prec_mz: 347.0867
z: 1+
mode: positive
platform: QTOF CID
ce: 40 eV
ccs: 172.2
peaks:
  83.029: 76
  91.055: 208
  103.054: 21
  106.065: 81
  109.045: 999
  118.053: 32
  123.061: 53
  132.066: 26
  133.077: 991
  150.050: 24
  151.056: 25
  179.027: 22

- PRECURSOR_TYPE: [M+H]+
- So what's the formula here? C17H15FN2O3S
- What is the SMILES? c1ccc(F)cc1CS(=O)(=O)Cc1nc(-c2ccc(C)cc2)no1
